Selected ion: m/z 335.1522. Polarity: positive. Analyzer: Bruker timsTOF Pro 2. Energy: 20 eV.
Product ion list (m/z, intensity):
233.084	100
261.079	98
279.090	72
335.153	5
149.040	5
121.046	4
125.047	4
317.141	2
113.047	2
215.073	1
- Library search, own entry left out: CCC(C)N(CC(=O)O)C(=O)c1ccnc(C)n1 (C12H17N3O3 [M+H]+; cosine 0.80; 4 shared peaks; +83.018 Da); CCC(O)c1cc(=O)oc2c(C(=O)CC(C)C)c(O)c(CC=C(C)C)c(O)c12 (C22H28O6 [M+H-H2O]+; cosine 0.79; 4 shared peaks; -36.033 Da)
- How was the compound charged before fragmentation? [M+H]+
- Possible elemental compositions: C16H19FN4O3 (+2.4 ppm), C10H20FN8O2P (+5.5 ppm), C16H19F5N2 (-5.7 ppm); 56 CHNOPSFCl formulas within 10 ppm
- MolecularFormula: C16H19FN4O3
- Which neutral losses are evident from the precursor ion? C4H8 (butene) to 279.090
- SMILES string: CC(C)(C)n1cnc(C(=O)NCC(C(=O)O)c2ccc(F)cc2)n1
- Molecule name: 3-[(1-tert-butyl-1H-1,2,4-triazol-3-yl)formamido]-2-(4-fluorophenyl)propanoic acid
